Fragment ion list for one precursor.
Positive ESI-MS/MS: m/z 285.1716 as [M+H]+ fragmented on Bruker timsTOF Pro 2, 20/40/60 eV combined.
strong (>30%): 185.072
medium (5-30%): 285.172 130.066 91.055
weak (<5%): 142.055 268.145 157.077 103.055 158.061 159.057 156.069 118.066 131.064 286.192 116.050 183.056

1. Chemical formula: C16H20N4O
2. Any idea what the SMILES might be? Cc1ccccc1-n1cc(C(=O)N2CCC(N)CC2)cn1
